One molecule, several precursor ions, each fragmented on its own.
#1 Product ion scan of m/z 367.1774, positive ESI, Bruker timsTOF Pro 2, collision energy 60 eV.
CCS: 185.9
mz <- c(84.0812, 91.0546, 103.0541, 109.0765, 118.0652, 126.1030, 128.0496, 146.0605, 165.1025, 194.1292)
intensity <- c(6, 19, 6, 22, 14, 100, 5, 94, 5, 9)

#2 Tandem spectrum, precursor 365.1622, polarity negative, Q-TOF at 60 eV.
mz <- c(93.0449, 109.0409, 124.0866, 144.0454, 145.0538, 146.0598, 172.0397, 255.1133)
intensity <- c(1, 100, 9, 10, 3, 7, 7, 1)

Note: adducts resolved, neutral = 366.1701 from 367.1774 as [M+H]+, 366.1695 from 365.1622 as [M-H]-.
{"formula": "C20H22N4O3", "fragments": "from the [M+H]+ precursor, 146.0605 C9H8NO+; 126.1030 C6H12N3+; 118.0652 C8H8N+; 109.0765 C6H9N2+; 91.0546 C7H7+", "smiles": "O=C1Cc2ccc(CC(=O)N3CCCC(c4noc(C5CC5)n4)C3)cc2N1"}
